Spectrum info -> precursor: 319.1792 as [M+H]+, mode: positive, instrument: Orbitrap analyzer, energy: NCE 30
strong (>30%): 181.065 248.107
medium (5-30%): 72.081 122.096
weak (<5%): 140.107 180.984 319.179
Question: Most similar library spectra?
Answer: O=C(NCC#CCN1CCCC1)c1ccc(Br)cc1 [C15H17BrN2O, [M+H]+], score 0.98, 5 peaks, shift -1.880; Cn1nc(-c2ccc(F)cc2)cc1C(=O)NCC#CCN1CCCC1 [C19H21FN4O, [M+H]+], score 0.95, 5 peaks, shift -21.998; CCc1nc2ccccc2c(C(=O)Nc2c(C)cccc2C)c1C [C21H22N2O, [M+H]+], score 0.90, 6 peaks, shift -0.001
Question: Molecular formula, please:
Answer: C21H22N2O
Question: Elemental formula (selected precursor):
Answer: C21H23N2O+
Question: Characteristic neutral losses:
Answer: C4H9N (pyrrolidine) to 248.107
Question: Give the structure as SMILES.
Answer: O=C(NCC#CCN1CCCC1)c1ccc(-c2ccccc2)cc1
